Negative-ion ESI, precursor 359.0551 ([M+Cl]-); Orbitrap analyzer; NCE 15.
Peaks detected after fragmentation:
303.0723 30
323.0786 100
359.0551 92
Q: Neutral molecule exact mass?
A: 324.0856
Q: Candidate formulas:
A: C14H14F2N4OS (+0.2 ppm), C12H16F3N2O3P (+2.0 ppm), C10H18Cl2N6O2 (-3.5 ppm); 39 CHNOPSFCl formulas within 5 ppm
Q: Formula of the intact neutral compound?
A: C14H14F2N4OS
Q: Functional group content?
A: amide; thiophene; pyrimidine
Q: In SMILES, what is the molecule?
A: O=C(NC1CN(c2ncnc3ccsc23)C1)C1CC(F)(F)C1
